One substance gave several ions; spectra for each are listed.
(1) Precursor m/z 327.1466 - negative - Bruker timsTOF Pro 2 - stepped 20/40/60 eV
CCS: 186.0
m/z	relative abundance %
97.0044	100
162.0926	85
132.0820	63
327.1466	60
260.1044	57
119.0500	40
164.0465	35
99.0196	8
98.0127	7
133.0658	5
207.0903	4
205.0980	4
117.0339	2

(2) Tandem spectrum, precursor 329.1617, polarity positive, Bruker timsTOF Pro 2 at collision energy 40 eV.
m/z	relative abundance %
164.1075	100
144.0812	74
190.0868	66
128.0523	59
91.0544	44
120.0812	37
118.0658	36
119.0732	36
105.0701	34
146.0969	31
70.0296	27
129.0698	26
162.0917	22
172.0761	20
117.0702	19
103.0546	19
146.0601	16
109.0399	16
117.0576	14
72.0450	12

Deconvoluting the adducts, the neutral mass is 328.1539 from 327.1466 as [M-H]-; 328.1544 from 329.1617 as [M+H]+.
Formula: C17H20N4O3
Fragments: from the [M-H]- precursor, 164.0465 C7H6N3O2-, 162.0926 C10H12NO-, 132.0820 C9H10N-, 119.0500 C8H7O-, 99.0196 C3H3N2O2-
Smiles: O=C(NCc1nc(C2CC2)no1)N1CCOC(c2ccccc2)C1
